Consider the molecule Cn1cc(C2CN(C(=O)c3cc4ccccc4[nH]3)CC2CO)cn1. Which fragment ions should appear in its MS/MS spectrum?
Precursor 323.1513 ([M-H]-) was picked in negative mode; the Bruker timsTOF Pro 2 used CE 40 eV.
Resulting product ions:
116.0511 (89, C8H6N-), 141.0452 (11, C9H5N2-), 144.0454 (7, C9H6NO-), 159.0563 (100, C9H7N2O-)
